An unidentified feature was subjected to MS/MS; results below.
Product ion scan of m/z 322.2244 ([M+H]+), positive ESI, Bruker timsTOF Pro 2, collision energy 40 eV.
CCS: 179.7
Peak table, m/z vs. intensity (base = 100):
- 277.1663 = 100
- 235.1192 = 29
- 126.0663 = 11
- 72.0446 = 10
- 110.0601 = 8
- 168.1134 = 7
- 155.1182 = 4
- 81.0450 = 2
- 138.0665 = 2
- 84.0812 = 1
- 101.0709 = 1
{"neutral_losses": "C2H7N (dimethylamine or ethylamine) to 277.1663", "formula": "C16H27N5O2", "name": "N,N-dimethyl-3-{4-[methyl(propan-2-yl)amino]-6-oxo-1,6-dihydropyridazin-1-yl}piperidine-1-carboxamide", "smiles": "CC(C)N(C)c1cnn(C2CCCN(C(=O)N(C)C)C2)c(=O)c1"}
